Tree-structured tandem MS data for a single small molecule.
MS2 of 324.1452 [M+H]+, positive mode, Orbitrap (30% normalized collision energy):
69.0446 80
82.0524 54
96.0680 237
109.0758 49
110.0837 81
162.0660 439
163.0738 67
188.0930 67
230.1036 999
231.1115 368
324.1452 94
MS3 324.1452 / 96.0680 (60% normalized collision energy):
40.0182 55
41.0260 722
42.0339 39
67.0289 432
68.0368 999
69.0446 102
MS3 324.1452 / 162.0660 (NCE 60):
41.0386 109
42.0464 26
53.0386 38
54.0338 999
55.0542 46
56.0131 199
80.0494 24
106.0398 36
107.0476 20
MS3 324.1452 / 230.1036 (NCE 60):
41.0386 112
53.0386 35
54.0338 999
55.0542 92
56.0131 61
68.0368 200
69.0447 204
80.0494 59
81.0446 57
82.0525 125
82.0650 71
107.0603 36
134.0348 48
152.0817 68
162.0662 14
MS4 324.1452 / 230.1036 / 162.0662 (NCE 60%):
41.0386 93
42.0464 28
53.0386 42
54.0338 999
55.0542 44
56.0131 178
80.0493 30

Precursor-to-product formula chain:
C17H18N5O2+, minus C12H10N3O2 gives C5H8N2+
C17H18N5O2+, minus C9H10N2O gives C8H8N3O+
C17H18N5O2+, minus C6H6O gives C11H12N5O+, minus C3H4N2 gives C8H8N3O+
{"formula": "C17H17N5O2", "smiles": "N#Cc1nc(COc2ccccc2)oc1NCCCn1ccnc1"}
